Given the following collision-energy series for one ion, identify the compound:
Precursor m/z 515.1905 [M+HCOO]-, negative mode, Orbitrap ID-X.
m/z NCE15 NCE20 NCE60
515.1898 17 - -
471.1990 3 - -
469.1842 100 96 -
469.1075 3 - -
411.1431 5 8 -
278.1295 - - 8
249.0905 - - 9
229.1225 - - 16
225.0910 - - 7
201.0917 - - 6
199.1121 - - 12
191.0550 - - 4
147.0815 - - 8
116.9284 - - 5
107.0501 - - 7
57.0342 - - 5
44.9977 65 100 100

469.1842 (C26H29O8-) dominates at low energy and 44.9977 (CHO2-) at high energy.
Top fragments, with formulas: 469.1842 C26H29O8-, 229.1225 C15H17O2-, 199.1121 C14H15O-, 44.9977 CHO2-. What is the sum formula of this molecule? C26H30O8. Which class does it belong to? Lipids and lipid-like molecules > Prenol lipids > Triterpenoids. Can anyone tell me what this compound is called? Limonin. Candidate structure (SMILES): CC1(C)OC2CC(=O)OCC23C1CC(=O)C1(C)C3CCC2(C)C(c3ccoc3)OC(=O)C3OC321. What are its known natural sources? Citrus reticulata, Citrus medica, Citrus deliciosa, Citrus japonica, among others.
